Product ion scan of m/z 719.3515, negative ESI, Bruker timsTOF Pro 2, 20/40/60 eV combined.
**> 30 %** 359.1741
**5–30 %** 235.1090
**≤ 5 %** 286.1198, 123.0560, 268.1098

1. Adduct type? [2M-H]-
2. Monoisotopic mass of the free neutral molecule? 360.1798
3. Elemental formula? C18H24N4O4
4. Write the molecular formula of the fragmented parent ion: C36H47N8O8-
5. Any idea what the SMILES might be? CCc1nnc(C2CC(O)CN2C(=O)c2cc(O)nc(CC(C)C)c2)o1
